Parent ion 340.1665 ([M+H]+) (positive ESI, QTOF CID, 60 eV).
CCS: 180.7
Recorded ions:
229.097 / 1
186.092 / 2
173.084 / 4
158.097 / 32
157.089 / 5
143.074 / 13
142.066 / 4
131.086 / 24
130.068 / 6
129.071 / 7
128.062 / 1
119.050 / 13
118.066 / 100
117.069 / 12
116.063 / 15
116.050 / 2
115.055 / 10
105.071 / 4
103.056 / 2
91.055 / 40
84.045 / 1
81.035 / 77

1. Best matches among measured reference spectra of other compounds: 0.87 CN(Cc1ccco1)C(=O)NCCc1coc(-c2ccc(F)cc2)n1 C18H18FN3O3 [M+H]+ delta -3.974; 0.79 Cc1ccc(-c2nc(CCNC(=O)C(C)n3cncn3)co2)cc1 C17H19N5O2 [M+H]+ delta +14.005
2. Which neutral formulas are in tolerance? C12H27ClN5O2P (+0.4 ppm), C19H21N3O3 (+2.7 ppm), C11H22F5N3O3 (+3.2 ppm), C17H23F2N3S (+3.4 ppm), C13H23F2N3O5 (-4.0 ppm); 45 CHNOPSFCl formulas within 10 ppm
3. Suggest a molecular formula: C19H21N3O3
4. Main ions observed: 118.066 C8H8N+, 91.055 C7H7+, 81.035 C5H5O+
5. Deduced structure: Cc1ccc(-c2nc(CCNC(=O)N(C)Cc3ccco3)co2)cc1
